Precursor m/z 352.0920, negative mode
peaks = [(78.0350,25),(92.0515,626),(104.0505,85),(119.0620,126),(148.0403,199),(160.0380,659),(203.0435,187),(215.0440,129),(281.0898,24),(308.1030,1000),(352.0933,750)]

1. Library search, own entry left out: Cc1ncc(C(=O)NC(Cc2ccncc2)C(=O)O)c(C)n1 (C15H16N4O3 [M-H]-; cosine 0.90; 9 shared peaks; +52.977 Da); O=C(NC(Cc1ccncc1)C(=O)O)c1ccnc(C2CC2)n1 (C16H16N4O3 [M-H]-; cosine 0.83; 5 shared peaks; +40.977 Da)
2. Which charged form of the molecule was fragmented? [M-H]-
3. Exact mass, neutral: 353.0987
4. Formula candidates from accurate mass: C10H20Cl2F3N5O (-1.2 ppm), C16H14F3N3O3 (+1.6 ppm), C12H16N7O4P (-2.4 ppm), C18H15N3O5 (-5.4 ppm), C19H11N7O (-9.2 ppm); 98 CHNOPSFCl formulas within 10 ppm
5. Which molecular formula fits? C16H14F3N3O3
6. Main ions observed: 308.1030 C15H13F3N3O-, 160.0380 C7H5F3N-, 148.0403 C8H6NO2-
7. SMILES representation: Cc1nc(C(F)(F)F)ccc1C(=O)NC(Cc1ccncc1)C(=O)O
8. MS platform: Bruker timsTOF Pro 2
9. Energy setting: 20/40/60 eV combined
10. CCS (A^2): 178.7
